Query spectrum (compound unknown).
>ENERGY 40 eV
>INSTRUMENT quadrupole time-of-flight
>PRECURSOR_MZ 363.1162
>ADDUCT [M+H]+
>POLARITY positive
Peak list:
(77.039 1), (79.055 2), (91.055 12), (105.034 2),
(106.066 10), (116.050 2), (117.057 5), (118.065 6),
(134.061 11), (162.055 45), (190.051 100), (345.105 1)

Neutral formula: C18H16F2N2O4
In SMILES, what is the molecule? O=C(Nc1ccccc1OCC(F)F)c1cccc(N2CCOC2=O)c1
